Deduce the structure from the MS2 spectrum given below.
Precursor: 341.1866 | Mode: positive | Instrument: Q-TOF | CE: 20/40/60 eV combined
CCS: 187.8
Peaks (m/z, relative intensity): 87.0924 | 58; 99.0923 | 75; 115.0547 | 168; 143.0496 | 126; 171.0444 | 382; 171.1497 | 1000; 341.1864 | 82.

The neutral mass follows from [M+H]+ as 341.1866 - 1.0073 = 340.1793 Da.
Tolerance 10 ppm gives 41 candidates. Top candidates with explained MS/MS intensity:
C13H24N8OS -0.2 ppm, 76%
C20H24N2O3 +1.9 ppm, 97%
C10H22F2N8O3 +3.0 ppm, 81%
C16H20N8O +9.7 ppm, 76%
Assigned: C20H24N2O3; ppm error +1.9; rings + double bonds 10.
Diagnostic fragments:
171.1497 C9H19N2O+, loss of C11H6O2
171.0444 C11H7O2+, loss of C9H18N2O
143.0496 C10H7O+, loss of C10H18N2O2
115.0547 C9H7+, loss of C11H18N2O3
99.0923 C5H11N2+, loss of C15H14O3
87.0924 C4H11N2+, loss of C16H14O3
Fragmentation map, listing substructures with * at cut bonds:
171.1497 *N1CCN(C2CCOCC2)CC1
171.0444 *C(=O)c1ccc2ccccc2c1O
143.0496 *c1ccc2ccccc2c1O
87.0924 *N1CCN(*)CC1
This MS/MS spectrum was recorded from O=C(c1ccc2ccccc2c1O)N1CCN(C2CCOCC2)CC1, which has the formula C20H24N2O3.
